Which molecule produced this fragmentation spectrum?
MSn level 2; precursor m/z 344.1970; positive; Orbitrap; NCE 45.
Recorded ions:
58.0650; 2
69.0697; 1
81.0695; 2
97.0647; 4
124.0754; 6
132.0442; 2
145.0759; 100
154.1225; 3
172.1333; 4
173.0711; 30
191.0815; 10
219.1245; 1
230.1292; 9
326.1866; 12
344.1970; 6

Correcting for [M+H]+, the parent compound comes out at 344.1970 - 1.0073 = 343.1897 Da.
Note: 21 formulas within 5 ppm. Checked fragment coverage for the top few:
C19H25N3O3 +0.4 ppm, 99%
C17H27F2N3S +1.0 ppm, 56%
C12H25N9OS -1.6 ppm, 71%
C13H26N7O2P +3.4 ppm, 72%
C12H22FN9O2 +4.9 ppm, 77%
Fragments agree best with C19H25N3O3, which has 9 rings plus double bonds and a +0.4 ppm error.
Fragment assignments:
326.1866 C19H24N3O2+, loss of water (H2O)
230.1292 C13H16N3O+, loss of C6H10O2
173.0711 C10H9N2O+, loss of C9H17NO2
172.1333 C9H18NO2+, loss of C10H8N2O
145.0759 C9H9N2+, loss of C10H17NO3
124.0754 C7H10NO+, loss of C12H16N2O2
97.0647 C6H9O+, loss of C13H17N3O2
Result: 1-{2-methyl-1,9-dioxa-4-azaspiro[5.5]undecan-4-yl}-2-{8-methylimidazo[1,2-a]pyridin-2-yl}ethan-1-one | C19H25N3O3 | Cc1cccn2cc(CC(=O)N3CC(C)OC4(CCOCC4)C3)nc12
